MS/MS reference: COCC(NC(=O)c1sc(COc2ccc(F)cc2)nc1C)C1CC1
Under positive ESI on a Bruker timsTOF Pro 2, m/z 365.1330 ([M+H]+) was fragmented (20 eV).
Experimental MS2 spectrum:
strong (>30%): 254.1092 365.1343 [C18H22FN2O3S+]
medium (5-30%): 112.0226 114.0921 [C6H12NO+] 156.0366 178.0696 209.0752 210.0957 221.0752 253.1013
weak (<5%): 114.0379 140.0172
Collision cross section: 195.1
